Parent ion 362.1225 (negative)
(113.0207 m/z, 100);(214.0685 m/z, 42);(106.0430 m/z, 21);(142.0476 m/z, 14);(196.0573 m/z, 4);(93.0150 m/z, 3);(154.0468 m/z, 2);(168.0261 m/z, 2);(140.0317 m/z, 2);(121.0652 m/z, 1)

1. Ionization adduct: [M-H]-
2. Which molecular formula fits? C19H19F2NO4
3. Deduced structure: COc1ccc(CC(=O)N(CCC(=O)O)Cc2ccc(F)c(F)c2)cc1
4. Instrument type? Bruker timsTOF Pro 2
5. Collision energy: 40 eV
6. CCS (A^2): 189.7
